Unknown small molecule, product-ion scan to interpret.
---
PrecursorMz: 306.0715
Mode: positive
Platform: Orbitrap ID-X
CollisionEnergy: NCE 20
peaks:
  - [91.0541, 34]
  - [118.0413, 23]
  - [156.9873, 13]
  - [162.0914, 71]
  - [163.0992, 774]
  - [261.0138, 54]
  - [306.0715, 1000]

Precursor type [M+H]+; M(neutral) = 306.0715 - 1.0073 = 305.0642 Da.
Of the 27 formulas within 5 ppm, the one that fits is C16H16ClNOS (+0.4 ppm, RDBE 9).
The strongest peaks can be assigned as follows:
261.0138 C14H10ClOS+, loss of dimethylamine or ethylamine (C2H7N)
163.0992 C10H13NO+, loss of C6H4ClS
162.0914 C10H12NO+, loss of C6H5ClS
91.0541 C7H7+, loss of C9H10ClNOS; benzyl/tropylium
Taken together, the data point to 4-{[(4-chlorophenyl)sulfanyl]methyl}-N-ethylbenzamide (C16H16ClNOS; C(C)NC(=O)c1ccc(CSc2ccc(Cl)cc2)cc1).
